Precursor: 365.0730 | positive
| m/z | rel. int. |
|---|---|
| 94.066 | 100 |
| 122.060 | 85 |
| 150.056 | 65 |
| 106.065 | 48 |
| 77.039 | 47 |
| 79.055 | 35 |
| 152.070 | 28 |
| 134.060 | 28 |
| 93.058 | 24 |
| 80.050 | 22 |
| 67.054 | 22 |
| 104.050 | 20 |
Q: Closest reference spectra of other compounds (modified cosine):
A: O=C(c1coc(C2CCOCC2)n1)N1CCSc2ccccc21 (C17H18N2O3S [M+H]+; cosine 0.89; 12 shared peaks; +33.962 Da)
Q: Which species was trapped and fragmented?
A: [M+H]+
Q: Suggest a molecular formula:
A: C17H17ClN2O3S
Q: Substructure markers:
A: 77.039 = phenyl
Q: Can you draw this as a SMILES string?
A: O=C(c1coc(C2CCOCC2)n1)N1CCSc2ccc(Cl)cc21
Q: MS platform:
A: Bruker timsTOF Pro 2
Q: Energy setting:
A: 60 eV
Q: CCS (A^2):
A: 184.4
